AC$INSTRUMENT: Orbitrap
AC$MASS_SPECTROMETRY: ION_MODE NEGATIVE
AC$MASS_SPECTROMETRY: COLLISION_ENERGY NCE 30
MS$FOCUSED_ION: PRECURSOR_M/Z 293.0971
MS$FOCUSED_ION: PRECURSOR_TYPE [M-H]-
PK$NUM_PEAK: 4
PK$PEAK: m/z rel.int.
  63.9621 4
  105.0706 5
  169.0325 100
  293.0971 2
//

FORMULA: C14H18N2O3S
SMILES: Cc1ccc(S(=O)(=O)Nc2cc(C(C)C)on2)c(C)c1
